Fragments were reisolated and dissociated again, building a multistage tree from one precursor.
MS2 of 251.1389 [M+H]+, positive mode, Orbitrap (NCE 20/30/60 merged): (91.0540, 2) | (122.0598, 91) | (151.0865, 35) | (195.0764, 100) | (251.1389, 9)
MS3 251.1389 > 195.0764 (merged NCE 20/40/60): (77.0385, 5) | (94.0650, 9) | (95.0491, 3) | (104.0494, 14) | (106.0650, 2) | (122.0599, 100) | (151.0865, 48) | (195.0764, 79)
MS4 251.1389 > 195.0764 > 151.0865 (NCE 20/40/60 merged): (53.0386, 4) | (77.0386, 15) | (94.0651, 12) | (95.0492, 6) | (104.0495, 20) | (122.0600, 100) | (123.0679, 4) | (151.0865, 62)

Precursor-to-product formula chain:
C13H19N2O3+ -(C4H8)-> C9H11N2O3+ -(CO2)-> C8H11N2O+
Best-fit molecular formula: C13H18N2O3. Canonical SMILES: CC(C)(C)OC(=O)N1CCc2[nH]c(=O)ccc2C1.
